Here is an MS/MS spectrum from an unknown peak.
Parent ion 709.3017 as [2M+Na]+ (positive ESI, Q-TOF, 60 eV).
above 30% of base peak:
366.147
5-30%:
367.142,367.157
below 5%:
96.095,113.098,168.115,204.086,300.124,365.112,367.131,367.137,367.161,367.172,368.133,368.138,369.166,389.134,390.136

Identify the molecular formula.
C15H25N3O4S
Q: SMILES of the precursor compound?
C1CC(CS(=O)(=O)N2CCOC(Cn3cccn3)C2)CC(C)O1
What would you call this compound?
4-[(2-methyloxan-4-yl)methanesulfonyl]-2-[(1H-pyrazol-1-yl)methyl]morpholine
